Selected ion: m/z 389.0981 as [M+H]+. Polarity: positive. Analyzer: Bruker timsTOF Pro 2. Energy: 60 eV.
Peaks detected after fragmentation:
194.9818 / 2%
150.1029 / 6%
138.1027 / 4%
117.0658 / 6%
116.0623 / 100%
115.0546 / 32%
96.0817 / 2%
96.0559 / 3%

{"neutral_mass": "388.0899", "precursor_ion": "C18H22BrN4O+", "fragments": "150.1029 C8H12N3+, 116.0623 C9H8+, 115.0546 C9H7+", "formula": "C18H21BrN4O", "rdbe": "10", "groups": "amide, benzene ring, aryl bromide", "smiles": "O=C(NCc1nnc2n1CCCCC2)C1(c2ccccc2Br)CC1"}
